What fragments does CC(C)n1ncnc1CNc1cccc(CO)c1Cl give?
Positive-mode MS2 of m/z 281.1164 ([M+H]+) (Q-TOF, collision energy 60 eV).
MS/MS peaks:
70.0410/70 <C2H4N3+>, 77.0393/38 <C6H5+>, 82.0409/22 <C3H4N3+>, 89.0393/53 <C7H5+>, 90.0466/17 <C7H6+>, 91.0544/23 <C7H7+>, 94.0657/23 <C6H8N+>, 104.0502/16 <C7H6N+>, 116.0501/40 <C8H6N+>, 117.0577/44 <C8H7N+>, 125.0157/76 <C7H6Cl+>, 131.0609/45, 140.0267/21 <C7H7ClN+>, 152.0267/100 <C8H7ClN+>, 158.0713/15, 170.0370/16 <C8H9ClNO+>
CCS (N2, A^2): 164.8
